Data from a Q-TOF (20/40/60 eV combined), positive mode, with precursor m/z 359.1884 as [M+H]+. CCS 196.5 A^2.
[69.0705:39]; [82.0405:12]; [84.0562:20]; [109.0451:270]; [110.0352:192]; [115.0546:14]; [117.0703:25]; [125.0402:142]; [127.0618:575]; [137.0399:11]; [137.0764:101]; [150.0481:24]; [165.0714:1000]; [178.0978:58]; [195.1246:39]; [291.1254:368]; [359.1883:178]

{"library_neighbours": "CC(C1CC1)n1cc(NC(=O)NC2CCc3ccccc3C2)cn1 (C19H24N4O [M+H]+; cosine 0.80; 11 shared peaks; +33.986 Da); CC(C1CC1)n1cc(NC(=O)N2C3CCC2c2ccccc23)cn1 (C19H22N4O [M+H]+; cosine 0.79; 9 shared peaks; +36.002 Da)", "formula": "C19H23FN4O2", "fragments": "291.1254 C14H16FN4O2+; 165.0714 C10H10FO+; 127.0618 C4H7N4O+", "smiles": "CC(C1CC1)n1cc(NC(=O)NC2CCCOc3cc(F)ccc32)cn1"}
